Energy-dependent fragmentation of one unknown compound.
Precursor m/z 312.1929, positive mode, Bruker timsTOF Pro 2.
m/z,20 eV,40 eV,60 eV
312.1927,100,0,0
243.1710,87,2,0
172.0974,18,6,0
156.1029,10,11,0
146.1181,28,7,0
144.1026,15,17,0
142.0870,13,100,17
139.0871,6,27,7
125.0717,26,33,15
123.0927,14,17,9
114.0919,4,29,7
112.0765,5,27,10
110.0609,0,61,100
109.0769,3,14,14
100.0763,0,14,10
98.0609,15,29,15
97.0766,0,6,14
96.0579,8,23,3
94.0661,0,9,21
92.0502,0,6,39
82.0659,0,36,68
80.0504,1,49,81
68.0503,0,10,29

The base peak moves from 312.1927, C15H26N3O4+, at the lowest energy to 110.0609, C6H8NO+, at the highest.
1. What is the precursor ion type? [M+H]+
2. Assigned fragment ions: 172.0974 C8H14NO3+, 156.1029 C8H14NO2+, 146.1181 C7H16NO2+, 144.1026 C7H14NO2+, 142.0870 C7H12NO2+, 139.0871 C7H11N2O+, 125.0717 C6H9N2O+, 123.0927 C7H11N2+
3. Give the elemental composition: C15H25N3O4
4. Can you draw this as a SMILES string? c1(OCC(=O)N2CC(OC)CC2COC)c(C)nn(C)c1C
